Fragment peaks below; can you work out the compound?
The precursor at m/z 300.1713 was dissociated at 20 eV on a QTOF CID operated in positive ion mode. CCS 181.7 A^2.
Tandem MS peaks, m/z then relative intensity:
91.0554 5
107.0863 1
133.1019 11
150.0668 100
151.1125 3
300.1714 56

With [M+H]+ as the ion type, we get M = 300.1713 - 1.0073 = 299.1640.
Elemental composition C17H21N3O2 (+2.2 ppm, RDBE 9), picked from 22 formulas within 10 ppm.
MS2 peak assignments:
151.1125 C10H15O+, loss of C7H7N3O
150.0668 C7H8N3O+, loss of C10H14O
133.1019 C10H13+, loss of C7H9N3O2
91.0554 C7H7+, loss of C10H15N3O2
Our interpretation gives 1-(2-cyclohexylcyclopropanecarbonyl)-1H,2H,3H,4H-pyrido[3,4-b]pyrazin-3-one (C17H21N3O2): C1CCCCC1C1CC1C(=O)N1CC(=O)Nc2cnccc21
